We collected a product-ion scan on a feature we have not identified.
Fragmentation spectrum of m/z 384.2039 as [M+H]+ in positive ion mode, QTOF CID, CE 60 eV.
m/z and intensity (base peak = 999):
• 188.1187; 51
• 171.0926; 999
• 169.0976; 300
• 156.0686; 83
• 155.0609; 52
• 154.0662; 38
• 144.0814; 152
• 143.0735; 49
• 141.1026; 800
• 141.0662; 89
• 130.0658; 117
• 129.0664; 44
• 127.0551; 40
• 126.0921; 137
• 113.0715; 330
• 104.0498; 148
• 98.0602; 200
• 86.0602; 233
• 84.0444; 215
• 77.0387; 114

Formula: C20H25N5O3
Smiles: CC1(C)NC(=O)N(CCCC(=O)NCCc2cnn(-c3ccccc3)c2)C1=O
